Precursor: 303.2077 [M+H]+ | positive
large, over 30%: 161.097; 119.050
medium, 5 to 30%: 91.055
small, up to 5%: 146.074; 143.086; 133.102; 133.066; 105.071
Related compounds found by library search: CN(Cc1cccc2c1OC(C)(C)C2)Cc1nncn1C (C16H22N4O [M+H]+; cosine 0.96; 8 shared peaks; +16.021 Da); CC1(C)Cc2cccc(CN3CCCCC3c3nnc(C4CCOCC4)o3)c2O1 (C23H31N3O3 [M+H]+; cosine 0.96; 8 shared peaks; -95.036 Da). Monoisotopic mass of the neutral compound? 302.1994. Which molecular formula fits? C18H26N2O2. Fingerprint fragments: 91.055 = benzyl/tropylium. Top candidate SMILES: c1cc(CN2CCC(C(=O)NC)CC2)c2c(c1)CC(C)(C)O2. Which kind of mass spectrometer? Bruker timsTOF Pro 2. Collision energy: 40 eV. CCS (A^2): 173.1.
